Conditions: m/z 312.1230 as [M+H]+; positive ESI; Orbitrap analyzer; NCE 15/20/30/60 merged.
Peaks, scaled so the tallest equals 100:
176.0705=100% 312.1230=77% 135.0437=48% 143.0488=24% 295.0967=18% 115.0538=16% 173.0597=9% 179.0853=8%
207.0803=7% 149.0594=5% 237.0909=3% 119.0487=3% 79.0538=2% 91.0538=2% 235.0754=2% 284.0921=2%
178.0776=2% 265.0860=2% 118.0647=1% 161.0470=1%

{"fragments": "295.0967 C18H15O4+, 207.0803 C15H11O+, 179.0853 C14H11+, 176.0705 C10H10NO2+, 173.0597 C11H9O2+, 143.0488 C10H7O+, 135.0437 C8H7O2+, 115.0538 C9H7+", "neutral_losses": "H3N (ammonia) to 295.0967", "formula": "C18H17NO4", "smiles": "c1cc2c(cc1CC1NCCc3cc4c(cc31)OCO4)OCO2"}
